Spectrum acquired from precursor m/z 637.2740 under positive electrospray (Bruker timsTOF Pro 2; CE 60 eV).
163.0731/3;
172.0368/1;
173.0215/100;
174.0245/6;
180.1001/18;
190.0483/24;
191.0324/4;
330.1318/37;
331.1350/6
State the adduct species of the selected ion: [2M+Na]+. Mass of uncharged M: 307.1420. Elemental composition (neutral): C16H21NO5. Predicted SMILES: COc1cccc(C(=O)NC2(CC(=O)O)CCCCC2)c1O.
